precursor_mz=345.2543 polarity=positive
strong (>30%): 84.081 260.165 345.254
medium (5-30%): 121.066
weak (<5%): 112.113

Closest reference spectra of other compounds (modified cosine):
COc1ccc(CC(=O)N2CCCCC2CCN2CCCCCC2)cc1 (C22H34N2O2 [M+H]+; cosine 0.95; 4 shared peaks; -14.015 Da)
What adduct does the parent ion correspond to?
[M+H]+
Possible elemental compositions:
C18H33FN2O3 (-1.4 ppm), C21H32N2O2 (+1.9 ppm), C11H30F2N8O2 (+3.0 ppm), C18H33F5 (-9.3 ppm); 15 CHNOPSFCl formulas within 10 ppm
What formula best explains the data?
C21H32N2O2
Assign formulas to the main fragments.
260.165 C16H22NO2+, 121.066 C8H9O+, 84.081 C5H10N+
Indicative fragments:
121.066 = methoxybenzyl, 84.081 = tetrahydropyridinium (piperidine type)
Candidate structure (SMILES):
COc1ccc(CC(=O)N2CCCCC2CCN2CCCCC2)cc1
Instrument:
Bruker timsTOF Pro 2
Energy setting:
stepped 20/40/60 eV
CCS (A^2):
182.8
